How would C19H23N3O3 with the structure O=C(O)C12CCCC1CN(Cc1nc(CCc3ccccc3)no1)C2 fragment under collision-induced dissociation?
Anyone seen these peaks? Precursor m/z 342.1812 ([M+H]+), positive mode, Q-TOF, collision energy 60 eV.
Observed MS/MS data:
<pre>
168.103 / 100 "C9H14NO2+"
79.054 / 35 "C6H7+"
110.097 / 23 "C7H12N+"
81.070 / 21 "C6H9+"
93.070 / 18 "C7H9+"
77.039 / 17 "C6H5+"
122.097 / 12 "C8H12N+"
97.065 / 12 "C6H9O+"
</pre>
CCS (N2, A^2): 176.0
